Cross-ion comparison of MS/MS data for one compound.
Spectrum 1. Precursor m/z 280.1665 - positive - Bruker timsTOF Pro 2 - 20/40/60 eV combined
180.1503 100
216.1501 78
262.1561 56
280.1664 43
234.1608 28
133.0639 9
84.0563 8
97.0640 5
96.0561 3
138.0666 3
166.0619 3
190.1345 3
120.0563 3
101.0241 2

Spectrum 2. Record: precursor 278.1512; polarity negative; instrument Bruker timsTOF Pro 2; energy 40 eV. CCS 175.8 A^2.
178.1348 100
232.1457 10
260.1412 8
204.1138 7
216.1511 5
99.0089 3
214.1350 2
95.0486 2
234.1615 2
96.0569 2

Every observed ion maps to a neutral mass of 279.1592 from 280.1665 as [M+H]+; 279.1585 from 278.1512 as [M-H]-.
Which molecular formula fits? C14H21N3O3. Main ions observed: from the [M-H]- precursor, 260.1412 C14H18N3O2-, 232.1457 C13H18N3O-, 216.1511 C13H18N3-, 204.1138 C11H14N3O-, 178.1348 C10H16N3-. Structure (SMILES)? O=C(O)CCC(=O)Nc1cc(CC2CCCCC2)n[nH]1. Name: 3-{[3-(cyclohexylmethyl)-1H-pyrazol-5-yl]carbamoyl}propanoic acid.
